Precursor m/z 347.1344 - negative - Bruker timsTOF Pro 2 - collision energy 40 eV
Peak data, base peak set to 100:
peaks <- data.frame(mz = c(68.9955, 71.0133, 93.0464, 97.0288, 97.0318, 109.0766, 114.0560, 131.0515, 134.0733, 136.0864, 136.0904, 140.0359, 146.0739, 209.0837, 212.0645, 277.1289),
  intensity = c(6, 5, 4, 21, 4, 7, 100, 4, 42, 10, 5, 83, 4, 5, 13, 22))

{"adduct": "[M-H]-", "formula": "C14H19F3N4O3", "smiles": "Cc1nn(C)c(C)c1C(NC(=O)NC1CC(C(=O)O)C1)C(F)(F)F"}
